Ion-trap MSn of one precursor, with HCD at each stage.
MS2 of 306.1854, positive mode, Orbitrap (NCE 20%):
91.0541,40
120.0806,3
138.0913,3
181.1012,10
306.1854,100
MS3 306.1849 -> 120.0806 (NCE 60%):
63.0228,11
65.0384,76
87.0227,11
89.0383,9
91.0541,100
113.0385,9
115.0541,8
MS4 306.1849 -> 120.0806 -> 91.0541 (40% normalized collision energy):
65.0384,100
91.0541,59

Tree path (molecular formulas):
C21H24NO+ -(C13H14O)-> C8H10N+ -(CH3N)-> C7H7+
Adduct: [M+H]+
Formula: C21H23NO
Smiles: O=C(C1CC=CCC1)N(Cc1ccccc1)Cc1ccccc1
